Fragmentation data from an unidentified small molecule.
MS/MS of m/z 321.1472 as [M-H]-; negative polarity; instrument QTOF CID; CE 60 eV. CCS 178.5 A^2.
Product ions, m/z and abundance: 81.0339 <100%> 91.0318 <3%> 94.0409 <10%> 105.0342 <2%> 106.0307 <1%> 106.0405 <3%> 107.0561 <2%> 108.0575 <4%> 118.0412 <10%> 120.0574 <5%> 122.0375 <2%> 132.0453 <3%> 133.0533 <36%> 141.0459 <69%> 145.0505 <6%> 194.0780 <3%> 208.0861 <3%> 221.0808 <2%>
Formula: C17H18N6O
Smiles: COC1CC(c2ncn[nH]2)N(Cc2cn3ccccc3c2C#N)C1
